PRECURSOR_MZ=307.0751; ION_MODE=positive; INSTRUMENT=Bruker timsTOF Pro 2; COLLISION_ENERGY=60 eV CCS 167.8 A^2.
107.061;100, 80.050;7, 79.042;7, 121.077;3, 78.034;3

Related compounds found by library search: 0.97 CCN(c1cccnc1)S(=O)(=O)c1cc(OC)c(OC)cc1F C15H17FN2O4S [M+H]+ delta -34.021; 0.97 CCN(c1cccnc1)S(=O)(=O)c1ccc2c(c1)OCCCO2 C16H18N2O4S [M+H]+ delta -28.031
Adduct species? [M+H]+
Empirical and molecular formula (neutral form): C14H14N2O4S
Product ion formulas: 121.077 C7H9N2+; 107.061 C6H7N2+; 80.050 C5H6N+; 79.042 C5H5N+
Which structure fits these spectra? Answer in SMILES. CCN(c1cccnc1)S(=O)(=O)c1ccc2c(c1)OCO2
